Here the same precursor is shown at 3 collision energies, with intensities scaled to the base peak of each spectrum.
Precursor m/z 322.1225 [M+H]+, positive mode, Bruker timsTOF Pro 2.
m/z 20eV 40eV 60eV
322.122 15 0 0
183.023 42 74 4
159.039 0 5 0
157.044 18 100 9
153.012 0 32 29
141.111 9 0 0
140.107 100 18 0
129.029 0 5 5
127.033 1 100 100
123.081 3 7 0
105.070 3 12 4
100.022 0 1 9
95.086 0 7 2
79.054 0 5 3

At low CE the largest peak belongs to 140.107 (C8H14NO+); by high CE, 127.033 (C5H7N2S+) is largest.
fragments	157.044 C6H9N2OS+, 153.012 C6H5N2OS+, 140.107 C8H14NO+, 127.033 C5H7N2S+, 105.070 C8H9+
formula	C15H19N3O3S
smiles	O=C(NCC1CC2OC1C1CC21)Nc1nc2c(s1)COCC2
